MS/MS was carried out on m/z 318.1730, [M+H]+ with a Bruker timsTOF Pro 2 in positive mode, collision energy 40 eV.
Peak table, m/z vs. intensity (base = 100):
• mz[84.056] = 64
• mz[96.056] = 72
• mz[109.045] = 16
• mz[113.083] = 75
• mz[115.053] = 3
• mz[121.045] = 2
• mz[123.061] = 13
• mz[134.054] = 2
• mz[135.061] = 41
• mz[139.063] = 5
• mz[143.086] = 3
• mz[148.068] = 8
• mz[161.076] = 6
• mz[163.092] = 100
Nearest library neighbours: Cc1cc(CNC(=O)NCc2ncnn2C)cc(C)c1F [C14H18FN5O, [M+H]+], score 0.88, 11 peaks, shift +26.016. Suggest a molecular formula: C16H20FN5O. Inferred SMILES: CC1CCc2c(F)cccc2C1NC(=O)NCc1ncnn1C.
